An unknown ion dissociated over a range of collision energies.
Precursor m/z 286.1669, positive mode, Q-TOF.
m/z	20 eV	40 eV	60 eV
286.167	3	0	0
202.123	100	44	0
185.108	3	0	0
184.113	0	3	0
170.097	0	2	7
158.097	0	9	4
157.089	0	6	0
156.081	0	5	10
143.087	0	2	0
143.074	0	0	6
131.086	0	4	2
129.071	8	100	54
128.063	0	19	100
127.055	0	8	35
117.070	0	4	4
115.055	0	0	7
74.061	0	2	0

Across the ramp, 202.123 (C13H16NO+) is the base peak at the low end and 128.063 (C10H8+) at the high end.
- Adduct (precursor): [M+H]+
- Which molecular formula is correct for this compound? C15H19N5O
- Candidate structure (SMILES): Cn1nnnc1CN1CCOC2(CCc3ccccc32)C1
